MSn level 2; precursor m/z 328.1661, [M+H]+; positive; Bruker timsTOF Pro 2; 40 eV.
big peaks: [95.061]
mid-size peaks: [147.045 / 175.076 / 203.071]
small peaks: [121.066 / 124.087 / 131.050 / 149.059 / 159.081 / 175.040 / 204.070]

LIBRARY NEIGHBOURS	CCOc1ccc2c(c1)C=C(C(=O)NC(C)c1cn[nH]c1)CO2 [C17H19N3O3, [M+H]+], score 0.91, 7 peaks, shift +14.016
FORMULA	C18H21N3O3
SMILES	c12ccc(OCC)cc1C=C(C(=O)N(C)Cc1cnn(C)c1)CO2
